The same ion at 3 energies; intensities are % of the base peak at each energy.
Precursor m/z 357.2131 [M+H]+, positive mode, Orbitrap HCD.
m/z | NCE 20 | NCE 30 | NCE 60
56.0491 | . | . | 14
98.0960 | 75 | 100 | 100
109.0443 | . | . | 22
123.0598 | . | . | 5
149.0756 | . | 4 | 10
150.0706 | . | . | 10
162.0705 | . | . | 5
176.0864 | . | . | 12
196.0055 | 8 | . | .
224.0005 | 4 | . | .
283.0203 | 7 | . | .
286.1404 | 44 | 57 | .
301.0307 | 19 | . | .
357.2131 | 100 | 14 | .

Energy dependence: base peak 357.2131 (C22H27F2N2+) at low CE -> 98.0960 (C6H12N+) at high CE.
- Neutral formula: C22H26F2N2
- Elucidated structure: Fc1ccc(C2CCCN(CCN3CCCC3)c3cc(F)ccc32)cc1
